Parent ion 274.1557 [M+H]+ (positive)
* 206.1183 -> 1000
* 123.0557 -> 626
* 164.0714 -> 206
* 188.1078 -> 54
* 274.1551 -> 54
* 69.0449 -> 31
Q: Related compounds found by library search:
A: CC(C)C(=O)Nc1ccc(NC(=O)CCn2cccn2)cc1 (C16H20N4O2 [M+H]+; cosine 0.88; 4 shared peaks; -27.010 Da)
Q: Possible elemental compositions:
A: C12H20FN3O3 (-1.6 ppm), C15H19N3O2 (+2.6 ppm), C12H23ClF3N (+4.8 ppm); 13 CHNOPSFCl formulas within 10 ppm
Q: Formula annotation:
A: C15H19N3O2
Q: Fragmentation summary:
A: 206.1183 C12H16NO2+; 164.0714 C9H10NO2+; 123.0557 C6H7N2O+
Q: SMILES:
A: CC(C)Oc1ccc(NC(=O)CCn2cccn2)cc1
Q: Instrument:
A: Bruker timsTOF Pro 2
Q: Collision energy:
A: 20 eV
Q: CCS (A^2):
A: 170.6
